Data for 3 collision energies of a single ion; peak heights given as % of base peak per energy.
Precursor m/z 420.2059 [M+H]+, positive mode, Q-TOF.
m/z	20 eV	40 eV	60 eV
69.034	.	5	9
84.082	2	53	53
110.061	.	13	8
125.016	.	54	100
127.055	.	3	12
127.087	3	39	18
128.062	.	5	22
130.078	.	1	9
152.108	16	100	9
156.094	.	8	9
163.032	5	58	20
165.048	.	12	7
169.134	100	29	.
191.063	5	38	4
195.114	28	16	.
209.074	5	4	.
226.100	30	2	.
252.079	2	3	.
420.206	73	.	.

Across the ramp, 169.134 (C9H17N2O+) is the base peak at the low end and 125.016 (C7H6Cl+) at the high end.
fragments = 226.100 C12H17ClNO+; 191.063 C12H12Cl+; 169.134 C9H17N2O+; 165.048 C10H10Cl+; 163.032 C10H8Cl+; 152.108 C9H14NO+; 128.062 C10H8+; 127.087 C6H11N2O+
formula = C22H30ClN3O3
smiles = O=C(NCC1(c2ccc(Cl)cc2)CCOCC1)NC1CCN(C(=O)C2CC2)CC1
